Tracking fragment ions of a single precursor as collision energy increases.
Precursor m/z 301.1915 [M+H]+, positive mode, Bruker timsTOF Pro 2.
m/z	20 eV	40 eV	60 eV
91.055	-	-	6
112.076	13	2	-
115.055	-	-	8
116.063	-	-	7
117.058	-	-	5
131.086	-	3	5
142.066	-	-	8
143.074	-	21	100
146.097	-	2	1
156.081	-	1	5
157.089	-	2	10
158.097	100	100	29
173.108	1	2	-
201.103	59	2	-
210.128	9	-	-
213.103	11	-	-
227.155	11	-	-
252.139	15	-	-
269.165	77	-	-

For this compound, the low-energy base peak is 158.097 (C11H12N+) and the high-energy base peak is 143.074 (C10H9N+).
Q: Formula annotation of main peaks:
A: 269.165 C17H21N2O+; 252.139 C17H18NO+; 227.155 C15H19N2+; 213.103 C13H13N2O+; 201.103 C12H13N2O+; 158.097 C11H12N+; 157.089 C11H11N+; 143.074 C10H9N+
Q: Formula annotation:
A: C18H24N2O2
Q: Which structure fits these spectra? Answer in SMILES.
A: C(Cc1c[nH]c2c(C)cccc12)NC(=O)CC1(OC)CCC1
Q: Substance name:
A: 2-(1-methoxycyclobutyl)-N-[2-(7-methyl-1H-indol-3-yl)ethyl]acetamide
